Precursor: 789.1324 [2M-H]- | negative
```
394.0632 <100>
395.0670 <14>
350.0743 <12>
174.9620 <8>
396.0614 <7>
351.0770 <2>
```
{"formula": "C17H18ClN3O4S", "instrument": "Bruker timsTOF Pro 2", "collision_energy": "40 eV", "ccs": "250.8"}
